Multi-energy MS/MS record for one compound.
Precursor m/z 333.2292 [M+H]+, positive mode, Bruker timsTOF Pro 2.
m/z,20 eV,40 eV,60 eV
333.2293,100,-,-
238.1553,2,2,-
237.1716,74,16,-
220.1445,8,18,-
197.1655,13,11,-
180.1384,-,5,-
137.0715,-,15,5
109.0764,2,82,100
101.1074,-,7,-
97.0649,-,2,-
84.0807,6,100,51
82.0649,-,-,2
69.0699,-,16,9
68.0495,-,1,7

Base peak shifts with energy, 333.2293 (C18H29N4O2+) first, then 109.0764 (C6H9N2+) at the top of the ramp.
fragments: 237.1716 C12H21N4O+, 220.1445 C12H18N3O+, 197.1655 C11H21N2O+, 137.0715 C7H9N2O+, 109.0764 C6H9N2+, 84.0807 C5H10N+, 69.0699 C5H9+
formula: C18H28N4O2
smiles: C(=O)(NC1CCCN(C(=O)Cc2c(C)n[nH]c2C)C1)C1CCCC1
